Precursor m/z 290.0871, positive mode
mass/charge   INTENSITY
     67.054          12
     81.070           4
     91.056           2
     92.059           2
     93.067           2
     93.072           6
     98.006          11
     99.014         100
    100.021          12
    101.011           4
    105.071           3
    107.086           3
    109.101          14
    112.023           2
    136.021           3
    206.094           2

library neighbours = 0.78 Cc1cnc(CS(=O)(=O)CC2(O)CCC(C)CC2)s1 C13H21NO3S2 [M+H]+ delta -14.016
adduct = [M+H]+
formula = C12H19NO3S2
fragments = 109.101 C8H13+, 100.021 C4H6NS+, 99.014 C4H5NS+
smiles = CC1CCC(O)(CS(=O)(=O)Cc2nccs2)CC1
name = 4-methyl-1-{[(1,3-thiazol-2-yl)methanesulfonyl]methyl}cyclohexan-1-ol
instrument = Bruker timsTOF Pro 2
collision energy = 40 eV
ccs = 163.7
